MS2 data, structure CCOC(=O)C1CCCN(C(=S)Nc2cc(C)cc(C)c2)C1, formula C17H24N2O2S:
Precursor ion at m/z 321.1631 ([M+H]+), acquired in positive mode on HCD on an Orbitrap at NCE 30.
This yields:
(84.0807,14) | (112.0757,40) | (129.0911,5) | (130.0864,3) | (154.0323,4) |
(158.1177,100) | (164.0531,8) | (172.0430,3) | (200.0744,36) | (321.1640,3)
